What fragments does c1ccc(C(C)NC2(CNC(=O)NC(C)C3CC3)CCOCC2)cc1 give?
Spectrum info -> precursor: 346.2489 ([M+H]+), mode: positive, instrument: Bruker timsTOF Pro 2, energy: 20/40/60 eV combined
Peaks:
67.055 / 0.050
69.070 / 0.066
77.039 / 0.126
79.055 / 0.145
84.081 / 0.101
86.097 / 0.142
96.081 / 0.091
97.066 / 0.472
103.055 / 0.095
105.071 / 1.000
114.092 / 0.363
131.119 / 0.489
157.098 / 0.182
225.160 / 0.403
242.187 / 0.537
346.250 / 0.406
CCS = 188.8
